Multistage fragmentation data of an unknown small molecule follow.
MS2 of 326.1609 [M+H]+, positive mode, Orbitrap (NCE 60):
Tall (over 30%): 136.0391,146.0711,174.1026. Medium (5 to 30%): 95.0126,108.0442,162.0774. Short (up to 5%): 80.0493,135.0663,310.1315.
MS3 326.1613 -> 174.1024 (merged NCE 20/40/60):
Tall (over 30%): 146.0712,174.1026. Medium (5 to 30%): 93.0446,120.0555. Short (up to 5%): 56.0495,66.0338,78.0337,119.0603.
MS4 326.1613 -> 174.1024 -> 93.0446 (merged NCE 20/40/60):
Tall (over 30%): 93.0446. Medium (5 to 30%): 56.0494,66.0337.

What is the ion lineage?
C17H20N5O2+ -(C7H8N2O2)-> C10H12N3+ -(C5H7N)-> C5H5N2+
Empirical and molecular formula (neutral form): C17H19N5O2. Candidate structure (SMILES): CCn1c(CCNC(=O)c2ccc(OC)nc2)nc2cccnc21.
